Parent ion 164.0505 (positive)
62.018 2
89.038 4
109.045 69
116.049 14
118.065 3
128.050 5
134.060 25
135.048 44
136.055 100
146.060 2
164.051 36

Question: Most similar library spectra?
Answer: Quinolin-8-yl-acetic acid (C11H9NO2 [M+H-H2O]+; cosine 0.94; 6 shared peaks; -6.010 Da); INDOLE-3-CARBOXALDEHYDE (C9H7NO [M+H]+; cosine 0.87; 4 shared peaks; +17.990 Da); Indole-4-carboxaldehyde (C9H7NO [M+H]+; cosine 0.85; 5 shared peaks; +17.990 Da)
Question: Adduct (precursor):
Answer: [M+H-H2O]+
Question: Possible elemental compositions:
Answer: C9H8FNO2 (-0.7 ppm), C4H9ClFN5 (+4.1 ppm)
Question: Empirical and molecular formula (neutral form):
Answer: C9H8FNO2
Question: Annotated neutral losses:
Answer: CO (carbon monoxide) to 136.055
Question: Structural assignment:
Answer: O=C(O)C1(c2ccc(F)cn2)CC1
Question: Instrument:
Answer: Orbitrap ID-X
Question: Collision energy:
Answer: 30% (normalized)
